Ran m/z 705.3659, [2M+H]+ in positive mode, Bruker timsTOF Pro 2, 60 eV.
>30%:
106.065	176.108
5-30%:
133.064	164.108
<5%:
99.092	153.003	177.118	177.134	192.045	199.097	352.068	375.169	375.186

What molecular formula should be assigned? C21H24N2O3
Structure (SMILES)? CC(C)C(=O)Nc1ccc(CNC(=O)C2OCCc3ccccc32)cc1
Title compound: N-{[4-(2-methylpropanamido)phenyl]methyl}-3,4-dihydro-1H-2-benzopyran-1-carboxamide
